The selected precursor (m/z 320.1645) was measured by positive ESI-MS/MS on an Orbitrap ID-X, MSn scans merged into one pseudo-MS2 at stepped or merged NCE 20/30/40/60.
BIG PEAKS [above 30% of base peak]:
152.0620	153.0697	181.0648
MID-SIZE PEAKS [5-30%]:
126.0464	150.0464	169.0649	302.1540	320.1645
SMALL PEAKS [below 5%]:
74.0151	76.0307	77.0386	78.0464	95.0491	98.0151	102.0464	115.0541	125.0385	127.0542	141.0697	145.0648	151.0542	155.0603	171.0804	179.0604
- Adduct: [M+H]+
- Possible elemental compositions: C21H21NO2 (0.0 ppm), C13H25N3O4S (+2.0 ppm), C8H20F3N7O3 (-2.3 ppm), C18H22FNO3 (-3.6 ppm); 16 CHNOPSFCl formulas within 5 ppm
- what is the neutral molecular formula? C21H21NO2
- Annotate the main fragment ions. 302.1540 C21H20NO+, 181.0648 C13H9O+, 153.0697 C12H9+, 152.0620 C12H8+, 151.0542 C12H7+, 102.0464 C8H6+
- SMILES: O=C(c1ccc(-c2ccccc2)cc1)N1CC2CC3CC2C1C3O
